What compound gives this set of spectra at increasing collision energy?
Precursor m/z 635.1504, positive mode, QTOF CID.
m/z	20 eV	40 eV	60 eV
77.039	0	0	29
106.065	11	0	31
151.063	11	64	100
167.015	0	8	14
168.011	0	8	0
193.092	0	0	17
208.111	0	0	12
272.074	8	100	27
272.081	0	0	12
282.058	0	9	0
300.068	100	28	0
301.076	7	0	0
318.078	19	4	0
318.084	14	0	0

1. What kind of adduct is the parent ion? [2M+H]+
2. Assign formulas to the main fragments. 318.078 C16H16NO4S+; 300.068 C16H14NO3S+; 272.074 C15H14NO2S+; 167.015 C8H7O2S+; 106.065 C7H8N+; 77.039 C6H5+
3. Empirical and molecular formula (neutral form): C16H15NO4S
4. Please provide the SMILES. C=Cc1ccc(S(=O)(=O)Nc2cccc(CC(=O)O)c2)cc1
